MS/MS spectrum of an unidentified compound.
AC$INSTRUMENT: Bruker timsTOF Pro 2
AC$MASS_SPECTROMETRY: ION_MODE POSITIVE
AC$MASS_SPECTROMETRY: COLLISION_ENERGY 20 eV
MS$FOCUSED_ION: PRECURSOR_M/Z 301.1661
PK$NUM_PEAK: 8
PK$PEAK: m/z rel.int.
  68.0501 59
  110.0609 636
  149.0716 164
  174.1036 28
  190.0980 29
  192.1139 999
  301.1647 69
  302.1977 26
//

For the [M+H]+ case the neutral comes to 301.1661 - 1.0073 = 300.1588 Da.
Got 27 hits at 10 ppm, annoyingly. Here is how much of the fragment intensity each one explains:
C16H20N4O2 +0.7 ppm, 99%
C9H20N10S -1.6 ppm, 97%
C13H21FN4O3 -3.1 ppm, 97%
C14H25N2O3P -4.8 ppm, 99%
C9H17FN10O +5.8 ppm, 99%
Fragment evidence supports C16H20N4O2 and C14H25N2O3P equally; accepted formula C16H20N4O2 at +0.7 ppm with RDBE 9.
Explaining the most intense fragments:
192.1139 C10H14N3O+, loss of C6H7NO
149.0716 C8H9N2O+, loss of C8H12N2O
110.0609 C6H8NO+, loss of C10H13N3O
68.0501 C4H6N+, loss of C12H15N3O2
Fragment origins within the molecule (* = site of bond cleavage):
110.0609 *Cc1c(C)noc1C
The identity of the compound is Cc1noc(C)c1CN1CCN(C(=O)c2ccccn2)CC1, formula C16H20N4O2.
